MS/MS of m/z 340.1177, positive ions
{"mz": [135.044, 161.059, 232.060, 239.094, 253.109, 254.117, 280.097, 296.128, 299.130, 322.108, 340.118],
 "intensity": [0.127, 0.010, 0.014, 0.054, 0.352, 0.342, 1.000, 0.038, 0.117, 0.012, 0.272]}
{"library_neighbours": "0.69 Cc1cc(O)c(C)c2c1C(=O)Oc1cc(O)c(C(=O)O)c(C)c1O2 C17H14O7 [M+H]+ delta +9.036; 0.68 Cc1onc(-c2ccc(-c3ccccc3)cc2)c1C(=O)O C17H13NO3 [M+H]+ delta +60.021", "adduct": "[M+H]+", "candidate_formulas": "C9H15F2N7O5 (+0.4 ppm), C19H17NO5 (-0.7 ppm), C10H19F2N7S2 (-2.1 ppm); 35 CHNOPSFCl formulas within 5 ppm", "formula": "C19H17NO5", "fragments": "296.128 C18H18NO3+, 280.097 C17H14NO3+, 254.117 C16H16NO2+, 253.109 C16H15NO2+, 239.094 C15H13NO2+", "neutral_losses": "CO2 (carbon dioxide) to 296.128, C2H4O2 (acetic acid) to 280.097", "class": "Benzenoids > Phenol ethers > Anisoles", "name": "mofezolac", "smiles": "COc1ccc(-c2noc(CC(=O)O)c2-c2ccc(OC)cc2)cc1", "instrument": "Orbitrap ID-X", "collision_energy": "NCE 15%"}
